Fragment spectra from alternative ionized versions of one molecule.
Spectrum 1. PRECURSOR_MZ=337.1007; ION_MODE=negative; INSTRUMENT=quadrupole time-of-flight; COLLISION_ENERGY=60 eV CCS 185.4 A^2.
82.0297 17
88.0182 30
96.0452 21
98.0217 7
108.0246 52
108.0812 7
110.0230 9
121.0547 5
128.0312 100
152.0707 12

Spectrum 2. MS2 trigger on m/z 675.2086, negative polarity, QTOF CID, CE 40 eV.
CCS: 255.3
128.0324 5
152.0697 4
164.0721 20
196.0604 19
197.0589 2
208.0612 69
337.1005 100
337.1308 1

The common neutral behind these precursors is 338.1080 from 337.1007 as [M-H]-; 338.1079 from 675.2086 as [2M-H]-.
{"formula": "C16H16F2N2O4", "fragments": "from the [M-H]- precursor, 128.0312 C6H4F2N-; 108.0246 C6H3FN-; 96.0452 C5H6NO-; 88.0182 C6H2N-; 82.0297 C4H4NO-", "smiles": "O=C(NC1(C(=O)O)CCC1)C1CC(=O)N(c2cc(F)cc(F)c2)C1", "name": "1-[1-(3,5-difluorophenyl)-5-oxopyrrolidine-3-amido]cyclobutane-1-carboxylic acid"}
